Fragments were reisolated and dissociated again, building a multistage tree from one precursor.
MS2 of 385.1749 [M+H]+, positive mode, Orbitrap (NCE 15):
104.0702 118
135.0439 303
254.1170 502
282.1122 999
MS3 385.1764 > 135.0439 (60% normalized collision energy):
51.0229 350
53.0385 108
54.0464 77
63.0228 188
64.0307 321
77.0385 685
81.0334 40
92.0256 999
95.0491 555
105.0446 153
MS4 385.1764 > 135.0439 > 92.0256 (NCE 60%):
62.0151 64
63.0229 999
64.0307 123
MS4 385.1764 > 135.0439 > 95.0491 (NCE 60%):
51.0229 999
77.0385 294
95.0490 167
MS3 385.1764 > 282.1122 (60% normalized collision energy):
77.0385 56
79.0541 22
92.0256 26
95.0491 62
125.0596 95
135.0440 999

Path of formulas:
C21H25N2O5+ -(C13H18N2O3)-> C8H7O2+ -(C2H3O)-> C6H4O+
C21H25N2O5+ -(C13H18N2O3)-> C8H7O2+ -(C2O)-> C6H7O+
C21H25N2O5+ -(C4H9NO2)-> C17H16NO3+
formula: C21H24N2O5
smiles: COC(=O)CCNC(=O)C(Cc1ccccc1)NC(=O)c1ccc(OC)cc1
